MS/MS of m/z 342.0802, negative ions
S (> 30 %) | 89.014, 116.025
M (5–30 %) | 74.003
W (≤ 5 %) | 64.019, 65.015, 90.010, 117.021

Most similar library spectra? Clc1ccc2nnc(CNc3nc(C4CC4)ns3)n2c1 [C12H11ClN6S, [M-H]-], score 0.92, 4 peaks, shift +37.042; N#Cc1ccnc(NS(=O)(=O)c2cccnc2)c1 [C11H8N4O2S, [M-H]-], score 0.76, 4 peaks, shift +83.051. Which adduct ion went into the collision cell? [M-H]-. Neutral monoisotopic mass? 343.0870. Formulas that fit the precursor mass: C13H18ClN5O2S (+1.5 ppm), C13H17F4NO3S (+2.8 ppm), C17H20Cl2FNO (-9.1 ppm); 85 CHNOPSFCl formulas within 10 ppm. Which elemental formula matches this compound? C13H18ClN5O2S. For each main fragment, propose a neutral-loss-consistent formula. 116.025 C6H2N3-. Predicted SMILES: c1(CNS(=O)(=O)N2CCCCCC2)nnc2ccc(Cl)cn12. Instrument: Bruker timsTOF Pro 2. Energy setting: 60 eV. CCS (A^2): 177.1.
